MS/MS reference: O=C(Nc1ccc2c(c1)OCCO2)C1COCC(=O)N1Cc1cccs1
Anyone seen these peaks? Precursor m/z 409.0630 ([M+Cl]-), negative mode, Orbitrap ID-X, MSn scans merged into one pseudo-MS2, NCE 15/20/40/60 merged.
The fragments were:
Low abundance: 61.9878,113.0119,150.0196 [C7H4NO3-],150.0559 [C8H8NO2-],176.0352 [C9H6NO3-],196.0435 [C9H10NO2S-],204.0664 [C11H10NO3-] | Less abundant: 121.0169,122.0245 [C6H4NO2-],138.0381 [C7H8NS-],171.0562 [C10H7N2O-],199.0507 [C11H7N2O2-],216.0776,345.0546 [C16H13N2O5S-] | Abundant: 82.9959 [C4H3S-],149.0115,373.0862 [C18H17N2O5S-]
